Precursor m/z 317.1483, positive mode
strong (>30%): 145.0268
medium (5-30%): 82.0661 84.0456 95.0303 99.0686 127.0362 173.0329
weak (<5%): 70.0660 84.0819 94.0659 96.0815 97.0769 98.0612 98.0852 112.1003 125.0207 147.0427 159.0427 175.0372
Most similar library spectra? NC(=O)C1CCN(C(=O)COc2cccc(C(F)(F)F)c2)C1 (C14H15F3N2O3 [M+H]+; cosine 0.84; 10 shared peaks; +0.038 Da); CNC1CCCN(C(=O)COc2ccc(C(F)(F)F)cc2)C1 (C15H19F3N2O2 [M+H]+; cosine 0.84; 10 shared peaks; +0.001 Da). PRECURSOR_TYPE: [M+H]+. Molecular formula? C15H19F3N2O2. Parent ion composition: C15H20F3N2O2+. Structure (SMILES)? CC1CN(C(=O)COc2ccc(C(F)(F)F)cc2)CC(C)N1. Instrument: Bruker timsTOF Pro 2. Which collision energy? 60 eV.
